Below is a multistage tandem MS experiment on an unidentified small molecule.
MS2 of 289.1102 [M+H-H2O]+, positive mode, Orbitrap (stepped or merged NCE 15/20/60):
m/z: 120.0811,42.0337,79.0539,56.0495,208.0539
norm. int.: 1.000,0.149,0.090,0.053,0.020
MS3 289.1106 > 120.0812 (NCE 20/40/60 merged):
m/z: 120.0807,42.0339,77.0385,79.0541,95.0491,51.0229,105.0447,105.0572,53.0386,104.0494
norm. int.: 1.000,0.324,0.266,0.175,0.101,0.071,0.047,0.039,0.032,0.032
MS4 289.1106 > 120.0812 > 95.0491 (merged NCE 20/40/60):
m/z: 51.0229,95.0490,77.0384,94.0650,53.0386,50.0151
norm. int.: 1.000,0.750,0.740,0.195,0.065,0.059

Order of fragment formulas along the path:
C16H18ClN2O+ -(C8H8ClNO)-> C8H10N+
Formula	C16H19ClN2O2
Smiles	Cn1cccc1C(O)CCNC(=O)Cc1ccccc1Cl
